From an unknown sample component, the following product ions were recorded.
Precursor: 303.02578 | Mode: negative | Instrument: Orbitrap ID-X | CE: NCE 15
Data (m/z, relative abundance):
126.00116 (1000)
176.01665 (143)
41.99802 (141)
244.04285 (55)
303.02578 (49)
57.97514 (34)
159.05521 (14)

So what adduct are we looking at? [M-H]-
Neutral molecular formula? C14H12N2O2S2
Report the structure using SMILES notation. c1(C(C)=O)cccc(NC(=S)NC(=O)c2cccs2)c1
